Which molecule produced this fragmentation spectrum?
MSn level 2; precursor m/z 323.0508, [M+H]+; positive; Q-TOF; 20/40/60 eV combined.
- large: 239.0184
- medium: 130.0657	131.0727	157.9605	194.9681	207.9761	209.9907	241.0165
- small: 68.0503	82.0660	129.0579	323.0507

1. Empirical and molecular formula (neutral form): C13H15BrN4O
2. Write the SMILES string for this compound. Cc1noc(CN2CCCC2c2cncc(Br)c2)n1
